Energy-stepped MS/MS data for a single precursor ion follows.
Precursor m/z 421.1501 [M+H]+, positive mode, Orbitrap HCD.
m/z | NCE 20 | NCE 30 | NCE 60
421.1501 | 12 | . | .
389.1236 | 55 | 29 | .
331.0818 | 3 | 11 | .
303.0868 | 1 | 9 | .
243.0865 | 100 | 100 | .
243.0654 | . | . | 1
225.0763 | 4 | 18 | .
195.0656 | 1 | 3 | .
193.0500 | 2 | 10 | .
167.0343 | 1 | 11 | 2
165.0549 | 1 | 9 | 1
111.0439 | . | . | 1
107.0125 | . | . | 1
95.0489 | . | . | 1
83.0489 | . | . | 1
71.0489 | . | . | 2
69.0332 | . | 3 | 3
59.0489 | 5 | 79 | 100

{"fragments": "389.1236 C20H21O8+, 331.0818 C17H15O7+, 225.0763 C11H13O5+, 193.0500 C10H9O4+, 167.0343 C8H7O4+, 59.0489 C3H7O+", "formula": "C21H24O9", "class": "Organic oxygen compounds > Organooxygen compounds > Carbonyl compounds", "smiles": "COc1cc(OC)c(C(=O)c2coc(CC(C)OC)c(OC)c2=O)c(C(=O)OC)c1"}
